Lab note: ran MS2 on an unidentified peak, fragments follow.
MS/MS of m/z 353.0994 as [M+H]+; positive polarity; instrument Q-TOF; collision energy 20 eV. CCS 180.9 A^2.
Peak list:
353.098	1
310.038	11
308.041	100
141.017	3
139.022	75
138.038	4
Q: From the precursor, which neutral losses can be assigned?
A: C2H7N (dimethylamine or ethylamine) to 308.041
Q: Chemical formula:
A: C16H20N2O3S2
Q: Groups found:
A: amide; sulfonamide; benzene ring; thiophene
Q: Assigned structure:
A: Cc1cc(C(=O)NCc2ccccc2S(=O)(=O)N(C)C)sc1C
